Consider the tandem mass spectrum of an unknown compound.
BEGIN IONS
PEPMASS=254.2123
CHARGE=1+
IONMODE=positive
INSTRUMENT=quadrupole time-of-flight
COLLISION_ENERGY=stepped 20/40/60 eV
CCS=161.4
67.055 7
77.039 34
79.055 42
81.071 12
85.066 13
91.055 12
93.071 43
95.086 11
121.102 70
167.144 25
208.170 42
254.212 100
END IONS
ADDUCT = [M+H]+
FORMULA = C15H27NO2
GROUPS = secondary amine
SMILES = CCOC1CC(NC2CCOC2)C12CCCCC2
